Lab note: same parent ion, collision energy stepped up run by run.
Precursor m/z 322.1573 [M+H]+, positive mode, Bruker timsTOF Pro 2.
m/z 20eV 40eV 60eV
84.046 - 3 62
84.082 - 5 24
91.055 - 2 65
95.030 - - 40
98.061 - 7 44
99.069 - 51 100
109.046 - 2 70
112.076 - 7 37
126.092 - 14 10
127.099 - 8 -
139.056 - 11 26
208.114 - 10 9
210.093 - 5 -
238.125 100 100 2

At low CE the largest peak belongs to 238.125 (C13H17FNO2+); by high CE, 99.069 (C5H9NO+) is largest.
fragments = 238.125 C13H17FNO2+; 208.114 C12H15FNO+; 139.056 C8H8FO+; 126.092 C7H12NO+; 112.076 C6H10NO+; 109.046 C7H6F+; 99.069 C5H9NO+; 98.061 C5H8NO+
formula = C16H20FN3O3
smiles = Cc1noc(C2C(C)OCCN2CCOc2ccccc2F)n1
